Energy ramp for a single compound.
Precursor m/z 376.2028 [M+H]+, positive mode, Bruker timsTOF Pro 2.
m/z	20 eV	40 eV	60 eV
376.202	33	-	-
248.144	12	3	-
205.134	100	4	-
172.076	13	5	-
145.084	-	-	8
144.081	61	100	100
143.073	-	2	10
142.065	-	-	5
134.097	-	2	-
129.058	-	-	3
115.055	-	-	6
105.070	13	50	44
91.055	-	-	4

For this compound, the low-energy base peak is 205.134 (C12H17N2O+) and the high-energy base peak is 144.081 (C10H10N+).
Fragment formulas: 205.134 C12H17N2O+, 172.076 C11H10NO+, 144.081 C10H10N+, 143.073 C10H9N+, 105.070 C8H9+
Suggest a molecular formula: C23H25N3O2
Propose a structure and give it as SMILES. Cc1ccc(CN2CCC(NC(=O)Cc3c[nH]c4c(C)cccc34)C2=O)cc1
Known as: 2-(7-methyl-1H-indol-3-yl)-N-{1-[(4-methylphenyl)methyl]-2-oxopyrrolidin-3-yl}acetamide
